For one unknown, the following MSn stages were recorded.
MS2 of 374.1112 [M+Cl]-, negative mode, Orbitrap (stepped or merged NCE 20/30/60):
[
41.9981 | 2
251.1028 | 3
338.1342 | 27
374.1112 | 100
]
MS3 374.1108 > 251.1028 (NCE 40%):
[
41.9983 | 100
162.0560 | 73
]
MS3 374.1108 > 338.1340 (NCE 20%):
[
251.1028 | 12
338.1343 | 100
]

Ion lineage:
C15H21ClN3O6- -(C3H6ClNO2)-> C12H15N2O4-
C15H21ClN3O6- -(ClH)-> C15H20N3O6-
formula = C15H21N3O6
class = Benzoic acids and derivatives
smiles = O=C(NCCO)c1cc(C(=O)NCCO)cc(C(=O)NCCO)c1
name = LM 22A4
